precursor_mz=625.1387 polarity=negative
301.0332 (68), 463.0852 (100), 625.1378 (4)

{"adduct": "[M-H]-", "formula": "C27H30O17", "fragments": "463.0852 C21H19O12-, 301.0332 C15H9O7-", "class": "Flavonoid glycosides", "np_class": "Shikimates and Phenylpropanoids > Flavonoids", "smiles": "O=c1c(OC2OC(CO)C(O)C(O)C2O)c(-c2ccc(OC3OC(CO)C(O)C(O)C3O)c(O)c2)oc2cc(O)cc(O)c12", "name": "Quercetin 3,4'-diglucoside", "reported_from": "Crocus antalyensis, Allium cepa, Allium victorialis, among others", "instrument": "Orbitrap ID-X", "collision_energy": "20% (normalized)"}
